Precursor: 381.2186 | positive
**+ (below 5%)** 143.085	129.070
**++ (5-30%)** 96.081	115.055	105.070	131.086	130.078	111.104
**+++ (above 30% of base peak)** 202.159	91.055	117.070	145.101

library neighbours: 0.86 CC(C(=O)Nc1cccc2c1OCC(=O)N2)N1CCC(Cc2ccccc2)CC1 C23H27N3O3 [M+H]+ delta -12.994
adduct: [M+H]+
neutral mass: 380.2100
formula: C23H28N2O3
diagnostic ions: 91.055 = benzyl/tropylium
groups: carboxylic acid, amide, tertiary amine, benzene ring, piperidine
smiles: CC1CN(C(C)C(=O)NCc2ccc(C(=O)O)cc2)CCC1c1ccccc1
instrument: Bruker timsTOF Pro 2
collision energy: 60 eV
ccs: 196.9
